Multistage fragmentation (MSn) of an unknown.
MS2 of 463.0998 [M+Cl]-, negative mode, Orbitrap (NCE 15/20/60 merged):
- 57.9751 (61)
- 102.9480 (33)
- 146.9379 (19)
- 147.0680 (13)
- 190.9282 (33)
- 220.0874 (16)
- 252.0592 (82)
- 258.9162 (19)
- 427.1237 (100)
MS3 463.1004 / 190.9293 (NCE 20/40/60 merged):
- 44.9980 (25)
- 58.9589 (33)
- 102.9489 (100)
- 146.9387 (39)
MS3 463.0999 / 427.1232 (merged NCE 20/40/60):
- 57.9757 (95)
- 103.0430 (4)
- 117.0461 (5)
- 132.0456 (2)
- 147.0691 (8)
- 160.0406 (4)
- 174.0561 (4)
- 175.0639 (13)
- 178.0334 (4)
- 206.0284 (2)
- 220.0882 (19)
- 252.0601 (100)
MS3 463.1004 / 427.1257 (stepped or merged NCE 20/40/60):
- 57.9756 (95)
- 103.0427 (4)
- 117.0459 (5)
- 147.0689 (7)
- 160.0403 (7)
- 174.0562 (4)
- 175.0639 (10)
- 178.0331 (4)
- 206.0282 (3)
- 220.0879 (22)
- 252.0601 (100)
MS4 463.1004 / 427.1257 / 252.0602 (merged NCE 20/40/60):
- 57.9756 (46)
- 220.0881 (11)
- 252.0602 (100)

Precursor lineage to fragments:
C24H20ClN4O2S-, minus ClH gives C24H19N4O2S-, minus C10H9NO2 gives C14H10N3S-
FORMULA: C24H20N4O2S
NAME: N-(4-{[(4,5-diphenyl-4H-1,2,4-triazol-3-yl)sulfanyl]acetyl}phenyl)acetamide
SMILES: CC(=O)Nc1ccc(C(=O)CSc2nnc(-c3ccccc3)n2-c2ccccc2)cc1
